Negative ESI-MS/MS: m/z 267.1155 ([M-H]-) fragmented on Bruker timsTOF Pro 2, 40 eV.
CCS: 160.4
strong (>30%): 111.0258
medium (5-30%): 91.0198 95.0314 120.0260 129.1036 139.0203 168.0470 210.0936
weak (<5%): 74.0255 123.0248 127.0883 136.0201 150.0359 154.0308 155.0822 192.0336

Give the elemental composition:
C13H17FN2O3
Please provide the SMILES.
CC(C)CNC(=O)CNC(=O)c1cc(F)ccc1O
